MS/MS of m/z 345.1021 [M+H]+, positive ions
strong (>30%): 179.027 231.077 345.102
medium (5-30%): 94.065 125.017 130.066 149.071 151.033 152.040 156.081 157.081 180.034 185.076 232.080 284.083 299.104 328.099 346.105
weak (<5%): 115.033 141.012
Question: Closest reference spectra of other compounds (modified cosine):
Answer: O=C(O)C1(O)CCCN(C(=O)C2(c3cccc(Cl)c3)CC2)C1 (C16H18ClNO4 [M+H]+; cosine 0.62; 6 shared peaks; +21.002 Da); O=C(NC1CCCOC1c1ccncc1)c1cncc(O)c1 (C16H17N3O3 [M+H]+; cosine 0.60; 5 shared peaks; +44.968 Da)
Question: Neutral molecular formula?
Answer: C16H16N4O3S
Question: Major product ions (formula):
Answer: 284.083 C15H14N3OS+, 180.034 C8H8N2OS+, 179.027 C8H7N2OS+, 152.040 C7H8N2S+, 151.033 C7H7N2S+, 149.071 C8H9N2O+, 130.066 C9H8N+, 94.065 C6H8N+
Question: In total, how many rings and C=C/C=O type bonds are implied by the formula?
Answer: 11
Question: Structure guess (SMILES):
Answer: Cc1ccc([N+](=O)[O-])c(C)c1NCc1cc(=O)n2c(C)csc2n1
Question: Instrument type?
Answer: Bruker timsTOF Pro 2
Question: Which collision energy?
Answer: 20/40/60 eV combined
Question: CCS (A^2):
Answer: 180.8
